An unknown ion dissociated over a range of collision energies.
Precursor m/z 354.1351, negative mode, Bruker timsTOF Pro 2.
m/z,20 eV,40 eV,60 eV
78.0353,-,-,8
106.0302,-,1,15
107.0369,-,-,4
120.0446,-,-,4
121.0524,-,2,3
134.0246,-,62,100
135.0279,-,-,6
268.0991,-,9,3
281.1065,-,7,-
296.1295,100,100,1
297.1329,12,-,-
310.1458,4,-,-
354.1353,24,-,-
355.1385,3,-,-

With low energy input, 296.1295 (C18H18NO3-) is the prominent product ion; with high energy input, 134.0246 (C7H4NO2-) is.
Anyone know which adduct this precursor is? [M-H]-. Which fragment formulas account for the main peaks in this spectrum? 296.1295 C18H18NO3-, 134.0246 C7H4NO2-. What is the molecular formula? C20H21NO5. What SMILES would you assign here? CN(C(=O)Cc1ccc2c(c1)CCCO2)c1ccc(OCC(=O)O)cc1.
